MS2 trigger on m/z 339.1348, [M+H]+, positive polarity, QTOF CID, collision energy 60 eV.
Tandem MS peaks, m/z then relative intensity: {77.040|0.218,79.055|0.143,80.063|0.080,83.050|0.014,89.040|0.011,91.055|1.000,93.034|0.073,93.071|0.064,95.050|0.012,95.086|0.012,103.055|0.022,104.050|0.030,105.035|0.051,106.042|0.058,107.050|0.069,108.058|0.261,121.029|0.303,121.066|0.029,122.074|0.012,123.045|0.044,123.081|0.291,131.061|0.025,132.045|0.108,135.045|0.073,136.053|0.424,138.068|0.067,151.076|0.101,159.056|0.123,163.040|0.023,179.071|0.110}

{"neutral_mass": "338.1267", "diagnostic_ions": "135.045 = methylenedioxybenzyl or methoxybenzoyl, 77.040 = phenyl", "formula": "C19H18N2O4", "groups": "amide, methoxy, benzene ring", "smiles": "COc1cc(C(=O)Nc2ccc(-c3cnco3)cc2)cc(OC)c1C"}
